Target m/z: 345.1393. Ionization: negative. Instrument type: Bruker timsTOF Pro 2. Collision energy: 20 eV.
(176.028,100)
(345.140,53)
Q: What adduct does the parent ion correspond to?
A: [M-H]-
Q: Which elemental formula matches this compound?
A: C17H22N4O2S
Q: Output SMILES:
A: CCC(NC(=O)Nc1nc(-c2ccccc2)ns1)C1CCOCC1
